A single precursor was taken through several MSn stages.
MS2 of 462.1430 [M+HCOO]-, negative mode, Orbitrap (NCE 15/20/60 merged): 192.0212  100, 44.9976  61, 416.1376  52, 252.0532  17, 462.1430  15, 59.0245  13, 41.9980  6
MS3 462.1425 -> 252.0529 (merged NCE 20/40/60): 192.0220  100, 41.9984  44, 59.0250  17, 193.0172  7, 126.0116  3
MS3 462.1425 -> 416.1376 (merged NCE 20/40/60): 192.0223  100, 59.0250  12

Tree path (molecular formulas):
C22H25ClN3O6- -(CH2O2)-> C21H23ClN3O4-
formula: C21H24ClN3O4
smiles: COc1ccc(CCNC(=O)NC2CC(=O)N(c3ccc(Cl)cc3)C2)cc1OC
